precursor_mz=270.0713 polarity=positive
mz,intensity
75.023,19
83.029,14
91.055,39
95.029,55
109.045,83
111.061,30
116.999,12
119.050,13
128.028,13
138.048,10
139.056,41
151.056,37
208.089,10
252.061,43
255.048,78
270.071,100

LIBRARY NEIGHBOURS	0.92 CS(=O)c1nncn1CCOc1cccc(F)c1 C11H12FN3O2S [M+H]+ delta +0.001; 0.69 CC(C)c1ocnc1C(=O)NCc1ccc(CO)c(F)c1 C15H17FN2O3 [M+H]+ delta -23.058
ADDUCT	[M+H]+
FORMULA	C11H12FN3O2S
DIAGNOSTIC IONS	109.045 = fluorobenzyl
RDBE	7
SMILES	CS(=O)c1nncn1CCOc1ccc(F)cc1
NAME	4-[2-(4-fluorophenoxy)ethyl]-3-methanesulfinyl-4H-1,2,4-triazole
INSTRUMENT	Bruker timsTOF Pro 2
COLLISION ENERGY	20/40/60 eV combined
CCS	160.9
